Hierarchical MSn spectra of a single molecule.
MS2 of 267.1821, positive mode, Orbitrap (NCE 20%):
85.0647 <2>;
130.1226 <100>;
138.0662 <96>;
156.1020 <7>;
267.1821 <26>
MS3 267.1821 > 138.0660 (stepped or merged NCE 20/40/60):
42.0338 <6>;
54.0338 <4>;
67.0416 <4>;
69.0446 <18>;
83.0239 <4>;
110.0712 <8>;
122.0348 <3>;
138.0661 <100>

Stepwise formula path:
C13H23N4O2+ -(C7H15NO)-> C6H8N3O+
ADDUCT: [M+H]+
FORMULA: C13H22N4O2
SMILES: CCN(CC1CCCO1)C(=O)Nc1cc(C)nn1C
